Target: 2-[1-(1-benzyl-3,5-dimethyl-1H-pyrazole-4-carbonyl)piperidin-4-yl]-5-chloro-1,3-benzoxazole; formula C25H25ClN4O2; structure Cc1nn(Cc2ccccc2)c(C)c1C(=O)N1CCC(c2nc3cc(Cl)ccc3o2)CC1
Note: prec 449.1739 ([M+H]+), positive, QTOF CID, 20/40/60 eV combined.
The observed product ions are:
(91.0547, 100.0);(449.1748, 72.7);(213.1032, 35.7);(263.0589, 27.2);(220.0530, 13.9);(123.0560, 3.1)
